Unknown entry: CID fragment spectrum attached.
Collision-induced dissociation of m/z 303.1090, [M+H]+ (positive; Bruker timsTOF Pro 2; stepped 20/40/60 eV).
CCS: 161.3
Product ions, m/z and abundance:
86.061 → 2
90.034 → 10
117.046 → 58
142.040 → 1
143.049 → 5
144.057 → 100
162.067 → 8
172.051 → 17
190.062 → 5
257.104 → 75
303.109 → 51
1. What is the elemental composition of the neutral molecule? C14H14N4O4
2. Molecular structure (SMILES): O=C(O)C1CN(C(=O)c2cccc(-n3cccn3)n2)CCO1
3. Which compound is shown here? 4-[6-(1H-pyrazol-1-yl)pyridine-2-carbonyl]morpholine-2-carboxylic acid
